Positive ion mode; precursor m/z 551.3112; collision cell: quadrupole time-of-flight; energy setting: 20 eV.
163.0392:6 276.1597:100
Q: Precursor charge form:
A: [2M+H]+
Q: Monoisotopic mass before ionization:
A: 275.1521
Q: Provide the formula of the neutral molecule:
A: C16H21NO3
Q: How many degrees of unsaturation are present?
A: 7
Q: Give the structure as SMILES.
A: CC(C)CC1(NC(=O)c2cccc(CC(=O)O)c2)CC1
Q: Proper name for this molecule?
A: 2-(3-{[1-(2-methylpropyl)cyclopropyl]carbamoyl}phenyl)acetic acid
